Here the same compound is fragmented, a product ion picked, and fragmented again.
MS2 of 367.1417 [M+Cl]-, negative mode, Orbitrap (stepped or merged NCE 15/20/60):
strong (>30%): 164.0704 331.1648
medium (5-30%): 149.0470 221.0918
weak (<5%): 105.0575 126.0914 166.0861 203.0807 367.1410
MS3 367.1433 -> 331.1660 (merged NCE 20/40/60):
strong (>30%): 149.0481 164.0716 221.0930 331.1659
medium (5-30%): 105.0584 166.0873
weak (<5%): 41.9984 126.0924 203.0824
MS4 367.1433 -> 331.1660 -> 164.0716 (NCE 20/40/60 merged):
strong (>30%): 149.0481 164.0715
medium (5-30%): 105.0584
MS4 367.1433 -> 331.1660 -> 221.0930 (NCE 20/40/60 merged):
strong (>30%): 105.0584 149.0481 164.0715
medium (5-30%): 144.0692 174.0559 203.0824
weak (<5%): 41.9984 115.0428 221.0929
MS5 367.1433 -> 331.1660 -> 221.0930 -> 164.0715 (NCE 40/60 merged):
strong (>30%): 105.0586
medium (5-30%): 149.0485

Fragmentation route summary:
C18H24ClN2O4- -(ClH)-> C18H23N2O4- -(C9H13NO2)-> C9H10NO2-
C18H24ClN2O4- -(ClH)-> C18H23N2O4- -(C7H10O)-> C11H13N2O3- -(C2H3NO)-> C9H10NO2-
formula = C18H24N2O4
smiles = COC(=O)c1ccc(NC(=O)CNC(=O)C2CCCCC2)c(C)c1
